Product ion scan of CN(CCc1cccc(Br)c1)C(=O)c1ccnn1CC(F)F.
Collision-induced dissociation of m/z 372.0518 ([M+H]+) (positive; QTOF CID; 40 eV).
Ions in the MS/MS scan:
LARGE, > 30 %: 182.981	159.037	139.031	104.063 | MEDIUM, 5–30 %: 372.052	352.046	103.055 | SMALL, ≤ 5 %: 170.073
CCS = 166.1
